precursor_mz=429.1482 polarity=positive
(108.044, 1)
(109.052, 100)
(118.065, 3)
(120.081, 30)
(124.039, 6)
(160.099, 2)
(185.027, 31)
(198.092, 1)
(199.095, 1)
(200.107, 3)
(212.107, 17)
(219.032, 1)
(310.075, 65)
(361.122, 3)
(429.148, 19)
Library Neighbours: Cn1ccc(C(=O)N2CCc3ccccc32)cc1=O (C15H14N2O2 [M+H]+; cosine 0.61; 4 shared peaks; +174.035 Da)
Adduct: [M+H]+
Formula: C22H24N2O5S
Precursor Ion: C22H25N2O5S+
Smiles: COc1ccc(OC)c(S(=O)(=O)NCC(c2ccco2)N2CCc3ccccc32)c1
Instrument: Orbitrap ID-X
Collision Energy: NCE 15%
